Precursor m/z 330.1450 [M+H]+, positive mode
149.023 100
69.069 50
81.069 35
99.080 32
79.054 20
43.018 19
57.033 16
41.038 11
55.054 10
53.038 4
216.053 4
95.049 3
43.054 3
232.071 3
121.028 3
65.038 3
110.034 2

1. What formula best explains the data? C17H19N3O4
2. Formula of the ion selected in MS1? C17H20N3O4+
3. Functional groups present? amide; benzene ring; pyrazole
4. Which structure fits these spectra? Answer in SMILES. C1Oc2ccc(C(=O)Nc3cnn(CC4CCOCC4)c3)cc2O1
5. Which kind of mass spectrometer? Orbitrap ID-X
6. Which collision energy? 60% (normalized)
